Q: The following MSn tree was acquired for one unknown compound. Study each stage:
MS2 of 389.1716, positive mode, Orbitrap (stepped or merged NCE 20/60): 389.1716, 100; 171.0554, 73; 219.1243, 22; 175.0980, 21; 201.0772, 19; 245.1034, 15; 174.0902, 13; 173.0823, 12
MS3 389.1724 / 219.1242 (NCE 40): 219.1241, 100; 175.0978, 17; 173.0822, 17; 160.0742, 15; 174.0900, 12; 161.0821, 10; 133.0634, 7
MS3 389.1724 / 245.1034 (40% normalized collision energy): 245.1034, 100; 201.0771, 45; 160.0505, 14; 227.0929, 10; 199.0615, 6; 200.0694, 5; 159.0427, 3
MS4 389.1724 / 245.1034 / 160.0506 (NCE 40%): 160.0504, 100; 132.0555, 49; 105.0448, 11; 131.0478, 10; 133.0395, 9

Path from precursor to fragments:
C21H21N6O2+, minus C10H6N2O gives C11H15N4O+
C21H21N6O2+, minus C9H8N2 gives C12H13N4O2+, minus C4H7NO gives C8H6N3O+
Question: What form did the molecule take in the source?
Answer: [M+H]+
Question: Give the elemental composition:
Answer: C21H20N6O2
Question: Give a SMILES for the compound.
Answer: O=C(Nc1ccc2nc(N3CCOCC3)[nH]c2c1)c1cn[nH]c1-c1ccccc1
Question: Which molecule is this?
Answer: N-[2-(morpholin-4-yl)-1H-1,3-benzodiazol-5-yl]-3-phenyl-1H-pyrazole-4-carboxamide
